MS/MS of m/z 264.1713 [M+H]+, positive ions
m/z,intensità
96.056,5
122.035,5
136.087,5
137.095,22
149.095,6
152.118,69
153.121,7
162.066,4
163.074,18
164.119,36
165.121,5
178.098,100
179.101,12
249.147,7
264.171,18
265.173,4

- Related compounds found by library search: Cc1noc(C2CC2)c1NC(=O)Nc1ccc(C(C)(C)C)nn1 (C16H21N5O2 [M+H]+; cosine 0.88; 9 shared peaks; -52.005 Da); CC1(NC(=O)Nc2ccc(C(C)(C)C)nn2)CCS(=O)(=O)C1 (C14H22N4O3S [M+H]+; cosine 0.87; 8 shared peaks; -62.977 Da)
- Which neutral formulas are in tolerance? C11H22FN3O3 (-1.9 ppm), C14H21N3O2 (+2.5 ppm), C13H26ClNO2 (-4.5 ppm), C9H22ClN7 (+5.7 ppm), C7H18FN9O (+8.3 ppm); 7 CHNOPSFCl formulas within 10 ppm
- Write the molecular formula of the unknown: C14H21N3O2
- Connectivity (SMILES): CC(C)(C)c1ncc(NC(=O)C2CCCOC2)cn1
- Which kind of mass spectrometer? Bruker timsTOF Pro 2
- CE: 40 eV
- CCS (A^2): 168.1
